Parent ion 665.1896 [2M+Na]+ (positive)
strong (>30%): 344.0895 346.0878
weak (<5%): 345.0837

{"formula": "C14H16ClN5O2", "precursor_ion": "C28H32Cl2N10NaO4+", "instrument": "Bruker timsTOF Pro 2", "collision_energy": "20/40/60 eV combined", "ccs": "250.1"}
